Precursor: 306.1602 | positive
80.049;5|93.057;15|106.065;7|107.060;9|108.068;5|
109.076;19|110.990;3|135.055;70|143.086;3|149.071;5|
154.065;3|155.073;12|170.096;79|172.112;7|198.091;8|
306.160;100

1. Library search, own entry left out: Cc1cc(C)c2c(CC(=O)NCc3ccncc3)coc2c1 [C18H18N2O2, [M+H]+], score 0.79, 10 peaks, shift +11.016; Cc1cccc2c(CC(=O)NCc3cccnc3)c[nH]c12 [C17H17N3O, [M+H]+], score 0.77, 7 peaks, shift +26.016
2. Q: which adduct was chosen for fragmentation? [M+H]+
3. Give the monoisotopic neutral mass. 305.1528
4. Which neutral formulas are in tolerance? C19H19N3O (+0.4 ppm), C11H23N5O3S (+2.5 ppm), C14H19F4N3 (+4.6 ppm); 10 CHNOPSFCl formulas within 5 ppm
5. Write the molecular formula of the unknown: C19H19N3O
6. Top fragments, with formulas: 198.091 C13H12NO+; 172.112 C12H14N+; 170.096 C12H12N+; 155.073 C11H9N+; 135.055 C7H7N2O+; 109.076 C6H9N2+; 107.060 C6H7N2+; 93.057 C6H7N+
7. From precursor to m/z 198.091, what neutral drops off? C6H8N2
8. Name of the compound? 2-[1-(4-METHYLPHENYL)-1H-PYRROL-2-YL]-N-[(PYRIDIN-4-YL)METHYL]ACETAMIDE
9. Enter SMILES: c1(C)ccc(-n2cccc2CC(=O)NCc2ccncc2)cc1
10. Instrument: Orbitrap ID-X
11. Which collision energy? stepped or merged NCE 20/30/60
